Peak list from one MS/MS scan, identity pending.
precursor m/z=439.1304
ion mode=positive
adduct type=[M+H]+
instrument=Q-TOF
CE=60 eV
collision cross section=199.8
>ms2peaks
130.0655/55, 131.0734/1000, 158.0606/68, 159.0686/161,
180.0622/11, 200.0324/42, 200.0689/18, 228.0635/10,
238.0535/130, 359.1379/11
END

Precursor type [M+H]+; M(neutral) = 439.1304 - 1.0073 = 438.1231 Da.
We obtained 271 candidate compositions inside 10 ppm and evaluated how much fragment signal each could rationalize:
C14H21F3N8OS2 -0.1 ppm, 100%
C19H15F5N6O +0.9 ppm, 100%
C23H19FN2O6 +0.9 ppm, 100%
C20H24Cl2N4O3 +1.3 ppm, 100%
C21H21F3N2O3S +1.4 ppm, 100%
While C21H21F3N2O3S and C19H15F5N6O explain an equal share of the peaks, the assignment goes to C21H21F3N2O3S (+1.4 ppm, RDBE 11).
Breaking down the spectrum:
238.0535 C11H12NO3S+, loss of C10H10F3N
200.0324 C9H5F3NO+, loss of C12H17NO2S
131.0734 C9H9N+, loss of C12H13F3NO3S
130.0655 C9H8N+, loss of C12H14F3NO3S
Cleaved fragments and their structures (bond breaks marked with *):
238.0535 *C(=O)c1ccc2c(c1)CCCN2S(C)(=O)=O
We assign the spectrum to 1-methanesulfonyl-6-[6-(trifluoromethyl)-1,2,3,4-tetrahydroquinoline-1-carbonyl]-1,2,3,4-tetrahydroquinoline, formula C21H21F3N2O3S, SMILES CS(=O)(=O)N1CCCc2cc(C(=O)N3CCCc4cc(C(F)(F)F)ccc43)ccc21.
